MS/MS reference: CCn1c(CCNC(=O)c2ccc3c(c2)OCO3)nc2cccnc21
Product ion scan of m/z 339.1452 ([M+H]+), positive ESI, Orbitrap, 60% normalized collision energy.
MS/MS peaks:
65.038 3
121.028 7
139.039 2
146.071 100
149.023 81
174.102 76
